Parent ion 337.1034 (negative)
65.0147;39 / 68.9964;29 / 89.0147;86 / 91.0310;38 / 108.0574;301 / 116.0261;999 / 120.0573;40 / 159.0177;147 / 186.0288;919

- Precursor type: [M-H]-
- Elemental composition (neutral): C14H13F3N6O
- What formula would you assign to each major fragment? 186.0288 C7H3F3N3-; 159.0177 C6H2F3N2-; 120.0573 C6H6N3-; 89.0147 C5HN2-; 65.0147 C3HN2-
- double_bond_equivalents: 10
- Tentative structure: N#Cc1ccc(C(F)(F)F)nc1NCC1CCOC1c1ncn[nH]1
- MS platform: Bruker timsTOF Pro 2
- Energy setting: 60 eV
- CCS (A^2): 169.3
